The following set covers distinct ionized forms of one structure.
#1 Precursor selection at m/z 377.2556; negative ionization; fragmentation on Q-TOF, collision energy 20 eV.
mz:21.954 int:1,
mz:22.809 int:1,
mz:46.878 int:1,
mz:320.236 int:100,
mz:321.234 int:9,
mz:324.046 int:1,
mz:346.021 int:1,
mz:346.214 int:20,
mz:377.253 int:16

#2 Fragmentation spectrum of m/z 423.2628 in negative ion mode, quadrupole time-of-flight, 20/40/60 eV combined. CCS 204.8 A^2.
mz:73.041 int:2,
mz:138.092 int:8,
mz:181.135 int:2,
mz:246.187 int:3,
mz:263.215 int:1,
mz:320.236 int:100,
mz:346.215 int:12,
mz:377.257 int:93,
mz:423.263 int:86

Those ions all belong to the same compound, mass 378.2629 from 377.2556 as [M-H]-, 378.2646 from 423.2628 as [M+HCOO]-.
FORMULA: C20H34N4O3
FRAGMENTS: from the [M-H]- precursor, 346.214 C19H28N3O3-; 320.236 C18H30N3O2-
SMILES: C1(C(=O)NCC2CCC(CNC(=O)CNC(=O)NC)CC2)CCC2CC2C1
